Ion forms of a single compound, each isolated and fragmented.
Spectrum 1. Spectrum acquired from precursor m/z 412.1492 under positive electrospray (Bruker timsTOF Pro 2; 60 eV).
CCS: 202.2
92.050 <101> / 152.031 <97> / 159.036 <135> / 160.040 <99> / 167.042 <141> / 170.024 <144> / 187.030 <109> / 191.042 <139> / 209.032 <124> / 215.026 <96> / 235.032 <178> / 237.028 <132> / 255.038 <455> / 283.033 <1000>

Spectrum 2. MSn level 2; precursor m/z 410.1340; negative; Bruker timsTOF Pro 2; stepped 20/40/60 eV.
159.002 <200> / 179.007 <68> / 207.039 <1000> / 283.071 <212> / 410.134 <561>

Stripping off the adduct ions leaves 411.1419 from 412.1492 as [M+H]+, 411.1413 from 410.1340 as [M-H]-.
Question: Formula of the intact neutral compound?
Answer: C19H20F3N3O4
Question: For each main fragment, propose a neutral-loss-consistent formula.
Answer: from the [M-H]- precursor, 283.071 C13H10F3N2O2-; 207.039 C7H6F3N2O2-; 179.007 C5H2F3N2O2-; 159.002 C5HF2N2O2-
Question: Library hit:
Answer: ethyl 1-(4-{[(oxolan-3-yl)methyl]carbamoyl}phenyl)-5-(trifluoromethyl)-1H-pyrazole-4-carboxylate
Question: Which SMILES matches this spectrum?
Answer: CCOC(=O)c1cnn(-c2ccc(C(=O)NCC3CCOC3)cc2)c1C(F)(F)F
